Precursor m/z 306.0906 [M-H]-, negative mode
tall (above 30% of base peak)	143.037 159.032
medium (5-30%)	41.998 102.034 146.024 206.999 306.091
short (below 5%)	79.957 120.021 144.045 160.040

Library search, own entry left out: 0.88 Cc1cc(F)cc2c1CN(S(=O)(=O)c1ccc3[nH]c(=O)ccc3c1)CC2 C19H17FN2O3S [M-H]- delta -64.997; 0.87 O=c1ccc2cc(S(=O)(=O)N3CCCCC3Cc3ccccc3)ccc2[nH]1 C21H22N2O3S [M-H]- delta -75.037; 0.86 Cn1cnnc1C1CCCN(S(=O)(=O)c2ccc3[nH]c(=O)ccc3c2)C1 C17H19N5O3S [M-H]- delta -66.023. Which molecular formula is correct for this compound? C14H17N3O3S. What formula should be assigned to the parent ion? C14H16N3O3S-. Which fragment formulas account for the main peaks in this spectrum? 206.999 C9H5NO3S-; 79.957 O3S-; 41.998 CNO-. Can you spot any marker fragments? 41.998 = cyanate. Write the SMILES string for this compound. O=c1[nH]ccc2c(S(=O)(=O)N3CCCNCC3)cccc12. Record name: Hydroxyfasudil. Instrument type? Orbitrap ID-X. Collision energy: 45% (normalized).
